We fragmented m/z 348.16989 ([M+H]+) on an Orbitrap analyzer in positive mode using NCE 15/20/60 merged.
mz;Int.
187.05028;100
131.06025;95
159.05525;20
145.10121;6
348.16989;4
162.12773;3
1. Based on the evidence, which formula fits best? C21H21N3O2
2. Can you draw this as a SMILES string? CC1(C)CN(C(=O)Cn2c(=O)cnc3ccccc32)C1c1ccccc1
